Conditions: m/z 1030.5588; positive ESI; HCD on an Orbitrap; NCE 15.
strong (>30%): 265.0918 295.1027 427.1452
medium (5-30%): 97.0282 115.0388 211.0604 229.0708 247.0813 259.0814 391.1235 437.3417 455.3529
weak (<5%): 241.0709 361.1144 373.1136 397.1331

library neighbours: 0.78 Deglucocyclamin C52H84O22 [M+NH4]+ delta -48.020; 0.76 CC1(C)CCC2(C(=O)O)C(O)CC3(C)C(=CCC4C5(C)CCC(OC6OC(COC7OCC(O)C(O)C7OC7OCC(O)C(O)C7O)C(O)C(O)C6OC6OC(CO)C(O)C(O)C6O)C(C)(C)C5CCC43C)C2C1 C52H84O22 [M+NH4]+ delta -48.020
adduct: [M+NH4]+
neutral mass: 1012.5243
formula: C51H80O20
fragments: 437.3417 C30H45O2+; 295.1027 C11H19O9+; 265.0918 C10H17O8+
smiles: CC12CCC3(C(=O)O)CCC(=C)C(C)C3C1=CCC1C3(C)CCC(OC4OC(COC5OCC(O)C(OC6OCC(O)C(O)C6O)C5O)C(OC5OCC(O)C(O)C5O)C(O)C4O)C(C)(C)C3CCC12C
